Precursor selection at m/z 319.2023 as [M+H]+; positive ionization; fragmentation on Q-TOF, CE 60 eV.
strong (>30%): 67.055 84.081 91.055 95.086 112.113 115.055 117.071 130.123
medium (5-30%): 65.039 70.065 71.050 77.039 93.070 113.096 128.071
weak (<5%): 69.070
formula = C18H26N2O3
smiles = O=C(NCc1cccc2c1CCOC2)N1CCCCC1CCO
